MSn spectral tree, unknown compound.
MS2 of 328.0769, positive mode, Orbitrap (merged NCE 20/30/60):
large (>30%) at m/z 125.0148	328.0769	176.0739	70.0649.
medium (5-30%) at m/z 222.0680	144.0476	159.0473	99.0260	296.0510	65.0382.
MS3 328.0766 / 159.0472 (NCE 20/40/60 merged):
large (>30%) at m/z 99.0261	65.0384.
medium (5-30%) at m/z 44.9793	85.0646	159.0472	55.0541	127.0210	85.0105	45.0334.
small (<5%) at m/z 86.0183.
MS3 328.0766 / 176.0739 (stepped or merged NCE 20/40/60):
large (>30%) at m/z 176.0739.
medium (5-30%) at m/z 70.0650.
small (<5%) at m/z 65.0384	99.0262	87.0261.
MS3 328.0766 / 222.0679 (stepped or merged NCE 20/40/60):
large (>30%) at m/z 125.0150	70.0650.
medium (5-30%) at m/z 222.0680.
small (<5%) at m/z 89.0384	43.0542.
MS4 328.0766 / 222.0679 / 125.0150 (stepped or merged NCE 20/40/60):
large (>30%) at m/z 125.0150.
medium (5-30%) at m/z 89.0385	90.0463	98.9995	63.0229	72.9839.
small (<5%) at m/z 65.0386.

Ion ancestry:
C15H19ClNO3S+, minus C8H8ClNO gives C7H11O2S+
C15H19ClNO3S+, minus C8H5ClO gives C7H14NO2S+
C15H19ClNO3S+, minus C3H6O2S gives C12H13ClNO+, minus C5H7NO gives C7H6Cl+
Q: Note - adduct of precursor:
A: [M+H]+
Q: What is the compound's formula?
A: C15H18ClNO3S
Q: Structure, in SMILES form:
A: c1ccc(CC(=O)N2CCC(SCC(=O)OC)C2)c(Cl)c1
